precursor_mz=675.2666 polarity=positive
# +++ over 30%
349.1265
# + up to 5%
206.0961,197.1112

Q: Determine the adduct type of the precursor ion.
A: [2M+Na]+
Q: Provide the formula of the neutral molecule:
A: C17H18N4O3
Q: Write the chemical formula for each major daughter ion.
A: 349.1265 C17H18N4NaO3+
Q: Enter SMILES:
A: c1(Cn2nc(COC)oc2=O)nn(-c2ccccc2)c2c1CCC2
Q: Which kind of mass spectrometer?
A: Bruker timsTOF Pro 2
Q: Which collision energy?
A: 60 eV
Q: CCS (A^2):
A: 247.7
